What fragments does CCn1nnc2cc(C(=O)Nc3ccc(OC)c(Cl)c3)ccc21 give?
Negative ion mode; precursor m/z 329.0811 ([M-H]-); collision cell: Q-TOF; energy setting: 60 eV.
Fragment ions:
{moz = 89.002 relInt = 0.05, moz = 115.030 relInt = 0.05, moz = 132.009 relInt = 0.31, moz = 165.046 relInt = 0.04, moz = 167.986 relInt = 1.00, moz = 193.041 relInt = 0.08, moz = 221.036 relInt = 0.03, moz = 229.019 relInt = 0.02}
Collision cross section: 183.3
